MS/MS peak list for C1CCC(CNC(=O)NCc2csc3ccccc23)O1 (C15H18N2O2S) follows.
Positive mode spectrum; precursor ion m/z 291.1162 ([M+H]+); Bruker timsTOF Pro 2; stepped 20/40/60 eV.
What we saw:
Mass,rel. int.
67.054,54
68.980,23
84.081,65
85.065,325
102.092,876
103.054,65
115.054,29
147.027,999
157.097,20
291.116,42
Collision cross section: 164.5
